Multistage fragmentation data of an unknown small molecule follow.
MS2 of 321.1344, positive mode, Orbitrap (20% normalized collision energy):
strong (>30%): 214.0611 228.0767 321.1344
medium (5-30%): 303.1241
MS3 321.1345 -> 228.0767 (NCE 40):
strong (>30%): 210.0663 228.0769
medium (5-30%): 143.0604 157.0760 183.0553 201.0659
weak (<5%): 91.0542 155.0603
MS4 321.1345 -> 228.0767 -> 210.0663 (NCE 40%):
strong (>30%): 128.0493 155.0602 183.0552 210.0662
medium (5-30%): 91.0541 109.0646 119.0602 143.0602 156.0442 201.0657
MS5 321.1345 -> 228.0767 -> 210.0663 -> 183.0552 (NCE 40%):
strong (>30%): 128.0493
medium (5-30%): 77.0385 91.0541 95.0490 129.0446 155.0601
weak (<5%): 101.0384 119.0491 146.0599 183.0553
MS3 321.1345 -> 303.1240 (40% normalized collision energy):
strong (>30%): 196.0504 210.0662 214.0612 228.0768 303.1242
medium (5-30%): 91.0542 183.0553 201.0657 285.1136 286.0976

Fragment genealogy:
C18H17N4O2+ -(C6H7N)-> C12H10N3O2+ -(H2O)-> C12H8N3O+ -(CHN)-> C11H7N2O+
C18H17N4O2+ -(H2O)-> C18H15N4O+
{"adduct": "[M+H]+", "formula": "C18H16N4O2", "smiles": "Cc1ccc(NC(=O)c2[nH]cnc2C(=O)Nc2ccccc2)cc1"}
